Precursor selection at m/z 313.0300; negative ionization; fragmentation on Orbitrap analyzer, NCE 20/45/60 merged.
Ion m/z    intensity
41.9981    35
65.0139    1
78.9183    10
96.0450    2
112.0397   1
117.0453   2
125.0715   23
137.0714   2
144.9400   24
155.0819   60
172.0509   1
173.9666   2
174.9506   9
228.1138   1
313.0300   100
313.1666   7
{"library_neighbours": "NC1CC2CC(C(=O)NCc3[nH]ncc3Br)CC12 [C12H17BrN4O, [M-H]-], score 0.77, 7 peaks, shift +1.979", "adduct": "[M-H]-", "formula": "C11H15BrN4O2", "fragments": "155.0819 C7H11N2O2-, 144.9400 C3H2BrN2-, 41.9981 CNO-", "diagnostic_ions": "78.9183 = bromide; 41.9981 = cyanate", "smiles": "O=C(NCc1[nH]ncc1Br)C12CNCC1COC2"}
